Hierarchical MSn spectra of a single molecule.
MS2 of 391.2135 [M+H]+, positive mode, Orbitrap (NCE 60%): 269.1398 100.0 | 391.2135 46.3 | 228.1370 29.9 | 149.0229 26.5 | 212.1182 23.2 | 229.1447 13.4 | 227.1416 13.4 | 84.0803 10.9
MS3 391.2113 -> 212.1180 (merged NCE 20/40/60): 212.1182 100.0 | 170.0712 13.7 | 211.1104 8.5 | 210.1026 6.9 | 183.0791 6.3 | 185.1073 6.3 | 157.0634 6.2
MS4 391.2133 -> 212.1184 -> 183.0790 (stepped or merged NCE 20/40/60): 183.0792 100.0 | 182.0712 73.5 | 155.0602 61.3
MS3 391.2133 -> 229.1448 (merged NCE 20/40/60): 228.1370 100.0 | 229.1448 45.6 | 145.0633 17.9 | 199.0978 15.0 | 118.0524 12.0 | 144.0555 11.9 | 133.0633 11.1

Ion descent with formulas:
C23H27N4O2+ -(C10H13NO2)-> C13H14N3+ -(C2H5)-> C11H9N3+
C23H27N4O2+ -(C10H10O2)-> C13H17N4+
1. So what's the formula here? C23H26N4O2
2. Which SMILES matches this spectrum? COc1ccc(CCC(=O)Nc2ccc3ncnc(N4CCCCC4)c3c2)cc1
3. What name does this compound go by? 3-(4-METHOXYPHENYL)-N-[4-(PIPERIDIN-1-YL)QUINAZOLIN-6-YL]PROPANAMIDE
